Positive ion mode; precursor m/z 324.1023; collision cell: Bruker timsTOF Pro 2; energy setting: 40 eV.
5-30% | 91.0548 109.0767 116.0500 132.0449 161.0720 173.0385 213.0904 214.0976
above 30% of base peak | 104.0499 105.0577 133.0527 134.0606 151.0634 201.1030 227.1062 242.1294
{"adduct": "[M+H]+", "formula": "C14H17N3O4S", "smiles": "CCn1cc(S(=O)(=O)N(C)c2ccccc2C(=O)O)nc1C", "name": "2-(N-methyl-1-ethyl-2-methyl-1H-imidazole-4-sulfonamido)benzoic acid"}
